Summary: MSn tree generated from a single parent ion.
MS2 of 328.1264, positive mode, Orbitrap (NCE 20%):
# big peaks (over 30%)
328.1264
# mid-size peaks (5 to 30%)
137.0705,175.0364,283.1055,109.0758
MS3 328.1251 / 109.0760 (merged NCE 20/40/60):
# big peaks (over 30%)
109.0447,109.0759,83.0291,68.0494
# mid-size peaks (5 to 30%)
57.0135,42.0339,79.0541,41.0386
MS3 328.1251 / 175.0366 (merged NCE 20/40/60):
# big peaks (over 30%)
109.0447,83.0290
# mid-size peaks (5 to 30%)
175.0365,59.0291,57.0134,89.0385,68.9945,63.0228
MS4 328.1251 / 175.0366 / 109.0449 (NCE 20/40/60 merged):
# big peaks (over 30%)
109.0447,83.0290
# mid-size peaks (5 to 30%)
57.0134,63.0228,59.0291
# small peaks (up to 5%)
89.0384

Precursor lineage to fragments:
C15H17F3N3O2+, minus C9H8F3NO2 gives C6H9N2+
C15H17F3N3O2+, minus C7H11N3O gives C8H6F3O+
{"adduct": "[M+H]+", "formula": "C15H16F3N3O2", "smiles": "Cc1cc(C)n(CC(=O)NCc2ccccc2OC(F)(F)F)n1"}
